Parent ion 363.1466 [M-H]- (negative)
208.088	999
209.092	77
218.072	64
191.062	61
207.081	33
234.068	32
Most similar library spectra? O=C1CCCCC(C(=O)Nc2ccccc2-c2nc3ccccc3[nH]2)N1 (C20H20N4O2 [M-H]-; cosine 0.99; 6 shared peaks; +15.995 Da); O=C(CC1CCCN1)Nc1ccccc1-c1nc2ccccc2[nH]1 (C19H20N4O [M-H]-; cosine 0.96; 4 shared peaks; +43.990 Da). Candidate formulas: C20H20N4O3 (+0.9 ppm), C16H29Cl2F3O (-2.4 ppm), C15H26FN2O5P (-6.8 ppm); 82 CHNOPSFCl formulas within 10 ppm. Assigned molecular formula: C20H20N4O3. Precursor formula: C20H19N4O3-. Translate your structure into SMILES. CC(=O)N1CC(O)CC1C(=O)Nc1ccccc1-c1nc2ccccc2[nH]1. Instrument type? Bruker timsTOF Pro 2. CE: 60 eV. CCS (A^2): 188.0.
